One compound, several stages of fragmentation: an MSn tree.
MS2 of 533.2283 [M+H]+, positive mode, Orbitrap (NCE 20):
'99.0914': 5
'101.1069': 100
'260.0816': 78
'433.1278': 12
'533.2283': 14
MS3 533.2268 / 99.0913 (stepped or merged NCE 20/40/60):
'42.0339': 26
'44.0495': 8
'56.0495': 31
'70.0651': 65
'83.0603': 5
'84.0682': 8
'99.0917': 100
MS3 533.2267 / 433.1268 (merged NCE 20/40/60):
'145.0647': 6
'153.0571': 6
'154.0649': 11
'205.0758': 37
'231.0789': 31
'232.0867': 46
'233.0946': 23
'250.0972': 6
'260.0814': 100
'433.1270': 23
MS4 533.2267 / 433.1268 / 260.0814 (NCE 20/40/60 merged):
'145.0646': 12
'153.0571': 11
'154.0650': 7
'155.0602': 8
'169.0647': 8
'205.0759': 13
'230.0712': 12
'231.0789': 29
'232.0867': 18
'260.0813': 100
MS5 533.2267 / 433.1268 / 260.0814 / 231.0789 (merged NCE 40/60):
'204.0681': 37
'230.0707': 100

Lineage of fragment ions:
C29H28F3N6O+, minus C24H17F3N4O gives C5H11N2+
C29H28F3N6O+, minus C5H12N2 gives C24H16F3N4O+, minus C8H6F3N gives C16H10N3O+, minus CHO gives C15H9N3+
Which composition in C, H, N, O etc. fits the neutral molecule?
C29H27F3N6O
Any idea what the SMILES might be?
Cc1ccc(C(=O)Nc2ccc(CN3CCN(C)CC3)c(C(F)(F)F)c2)cc1C#Cc1cnc2cccnn12
Substance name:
Ponatinib
